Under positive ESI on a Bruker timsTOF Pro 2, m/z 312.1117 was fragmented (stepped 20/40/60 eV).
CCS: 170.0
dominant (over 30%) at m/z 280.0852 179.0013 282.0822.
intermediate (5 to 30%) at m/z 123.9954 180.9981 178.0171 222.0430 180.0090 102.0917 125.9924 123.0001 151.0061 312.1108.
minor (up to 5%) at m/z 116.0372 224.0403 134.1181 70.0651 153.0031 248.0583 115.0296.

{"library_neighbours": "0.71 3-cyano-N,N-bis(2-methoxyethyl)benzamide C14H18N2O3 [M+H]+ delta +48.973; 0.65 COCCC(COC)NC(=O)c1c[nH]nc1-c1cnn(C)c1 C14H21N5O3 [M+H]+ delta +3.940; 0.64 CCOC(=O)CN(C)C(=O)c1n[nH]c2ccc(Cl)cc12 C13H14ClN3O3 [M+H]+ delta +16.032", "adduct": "[M+H]+", "candidate_formulas": "C15H13F4N3 (-0.4 ppm), C14H18ClN3O3 (+2.4 ppm), C9H18FN5O4S (-6.2 ppm), C10H22N3O4PS (-7.8 ppm); 42 CHNOPSFCl formulas within 10 ppm", "formula": "C14H18ClN3O3", "fragments": "280.0852 C13H15ClN3O2+; 179.0013 C8H4ClN2O+; 178.0171 C8H5ClN3+", "smiles": "COCCN(CCOC)C(=O)c1n[nH]c2ccc(Cl)cc12", "name": "5-chloro-N,N-bis(2-methoxyethyl)-1H-indazole-3-carboxamide"}
